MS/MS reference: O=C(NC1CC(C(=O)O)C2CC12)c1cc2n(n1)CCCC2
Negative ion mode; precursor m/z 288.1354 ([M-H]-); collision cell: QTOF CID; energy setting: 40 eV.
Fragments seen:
WEAK [up to 5%]: [164.0861, 117.0469]
MEDIUM [5 to 30%]: [288.1354, 93.0462]
STRONG [over 30%]: [121.0777, 119.0616]
